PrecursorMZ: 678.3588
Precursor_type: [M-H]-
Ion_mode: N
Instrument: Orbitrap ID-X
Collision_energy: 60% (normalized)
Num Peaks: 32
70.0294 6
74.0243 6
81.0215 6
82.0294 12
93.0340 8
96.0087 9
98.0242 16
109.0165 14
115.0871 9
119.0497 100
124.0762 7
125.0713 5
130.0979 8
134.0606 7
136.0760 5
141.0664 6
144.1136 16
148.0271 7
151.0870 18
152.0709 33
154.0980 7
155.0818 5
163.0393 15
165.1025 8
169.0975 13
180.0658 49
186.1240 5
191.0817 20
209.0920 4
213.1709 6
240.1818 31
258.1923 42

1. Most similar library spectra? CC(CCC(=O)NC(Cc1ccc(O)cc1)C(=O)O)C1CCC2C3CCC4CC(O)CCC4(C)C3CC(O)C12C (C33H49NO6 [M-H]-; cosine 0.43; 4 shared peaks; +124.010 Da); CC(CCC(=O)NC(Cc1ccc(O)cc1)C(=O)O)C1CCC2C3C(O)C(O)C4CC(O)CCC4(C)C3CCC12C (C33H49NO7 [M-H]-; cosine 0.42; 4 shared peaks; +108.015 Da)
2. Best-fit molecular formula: C30H49N9O9
3. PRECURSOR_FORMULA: C30H48N9O9-
4. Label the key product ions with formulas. 258.1923 C11H24N5O2-; 240.1818 C11H22N5O-; 191.0817 C10H11N2O2-; 180.0658 C9H10NO3-; 151.0870 C8H11N2O-; 144.1136 C6H14N3O-; 119.0497 C8H7O-; 98.0242 C4H4NO2-
5. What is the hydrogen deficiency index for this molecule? 11
6. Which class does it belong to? Organic acids and derivatives > Carboxylic acids and derivatives > Amino acids, peptides, and analogues
7. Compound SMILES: c1cc(O)ccc1CC(NC(=O)C(NC(=O)C(CC(=O)O)NC(=O)C(CCCCN)NC(=O)C(N)CCCN=C(N)N)C(C)C)C(=O)O
8. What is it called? Thymopentin
